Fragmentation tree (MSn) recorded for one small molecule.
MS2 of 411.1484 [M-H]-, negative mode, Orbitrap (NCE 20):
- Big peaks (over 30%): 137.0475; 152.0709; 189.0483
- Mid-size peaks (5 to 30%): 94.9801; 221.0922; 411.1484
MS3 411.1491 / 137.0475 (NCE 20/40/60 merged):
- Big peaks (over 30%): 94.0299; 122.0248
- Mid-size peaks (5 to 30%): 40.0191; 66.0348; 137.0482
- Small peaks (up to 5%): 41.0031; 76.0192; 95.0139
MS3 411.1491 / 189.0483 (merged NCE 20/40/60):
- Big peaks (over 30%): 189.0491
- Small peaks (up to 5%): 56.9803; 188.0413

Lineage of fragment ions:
C21H23N4O3S-, minus C11H14N2O3 gives C10H9N2S-
{"formula": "C21H24N4O3S", "smiles": "COc1cccc(NC(=O)NCCn2nc(-c3ccsc3)cc2C2CC2)c1OC"}
